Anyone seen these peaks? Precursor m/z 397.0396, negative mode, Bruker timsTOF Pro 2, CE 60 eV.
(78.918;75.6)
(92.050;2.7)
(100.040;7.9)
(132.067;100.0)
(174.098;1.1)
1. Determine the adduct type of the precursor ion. [M-H]-
2. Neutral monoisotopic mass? 398.0477
3. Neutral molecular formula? C16H19BrN2O5
4. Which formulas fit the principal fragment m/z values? 132.067 C5H10NO3-, 100.040 C4H6NO2-, 78.918 Br-
5. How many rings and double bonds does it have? 8
6. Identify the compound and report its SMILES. COCCN(CC(=O)O)C(=O)C1CCN(c2ccccc2Br)C1=O
